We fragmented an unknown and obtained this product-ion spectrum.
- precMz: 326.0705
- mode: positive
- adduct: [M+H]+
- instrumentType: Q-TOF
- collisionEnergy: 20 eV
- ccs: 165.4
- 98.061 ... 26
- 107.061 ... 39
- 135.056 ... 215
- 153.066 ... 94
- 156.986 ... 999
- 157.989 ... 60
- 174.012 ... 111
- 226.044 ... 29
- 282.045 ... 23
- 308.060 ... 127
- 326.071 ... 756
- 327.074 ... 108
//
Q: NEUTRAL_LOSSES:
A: H2O (water) to 308.060
Q: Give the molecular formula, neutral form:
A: C14H13ClFN3O3
Q: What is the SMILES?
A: O=C(NC1COCC1Oc1cn[nH]c1)c1cccc(F)c1Cl
